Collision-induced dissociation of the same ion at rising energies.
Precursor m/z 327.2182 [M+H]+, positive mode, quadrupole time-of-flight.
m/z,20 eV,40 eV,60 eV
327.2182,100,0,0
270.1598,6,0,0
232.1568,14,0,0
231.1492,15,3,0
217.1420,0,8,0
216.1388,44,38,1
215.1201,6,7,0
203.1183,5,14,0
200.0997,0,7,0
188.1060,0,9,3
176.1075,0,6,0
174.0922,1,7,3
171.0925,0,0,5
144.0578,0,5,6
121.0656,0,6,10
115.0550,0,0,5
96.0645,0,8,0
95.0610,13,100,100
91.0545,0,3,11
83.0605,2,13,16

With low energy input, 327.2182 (C19H27N4O+) is the prominent product ion; with high energy input, 95.0610 (C5H7N2+) is.
Question: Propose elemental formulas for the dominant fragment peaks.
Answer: 232.1568 C14H20N2O+, 231.1492 C14H19N2O+, 216.1388 C14H18NO+, 203.1183 C12H15N2O+, 121.0656 C8H9O+, 95.0610 C5H7N2+, 91.0545 C7H7+, 83.0605 C4H7N2+
Question: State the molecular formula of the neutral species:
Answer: C19H26N4O
Question: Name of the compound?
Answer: 1-cyclopropyl-2-(3-methoxyphenyl)-N-[(1-methyl-1H-imidazol-2-yl)methyl]pyrrolidin-3-amine
Question: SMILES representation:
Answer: COc1cccc(C2C(NCc3nccn3C)CCN2C2CC2)c1
